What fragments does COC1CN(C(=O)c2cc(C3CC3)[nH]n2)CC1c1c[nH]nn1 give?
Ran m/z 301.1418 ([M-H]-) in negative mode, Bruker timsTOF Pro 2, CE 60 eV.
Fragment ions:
65.014 8 C3HN2-
66.035 9 C4H4N-
80.050 6 C5H6N-
91.030 5 C5H3N2-
93.045 9 C5H5N2-
105.045 2 C6H5N2-
107.048 41
107.061 50 C6H7N2-
108.057 85 C5H6N3-
120.045 2 C7H6NO-
132.033 3
133.054 5
135.068 100 C6H7N4-
167.093 53 C7H11N4O-
174.066 3 C9H8N3O-
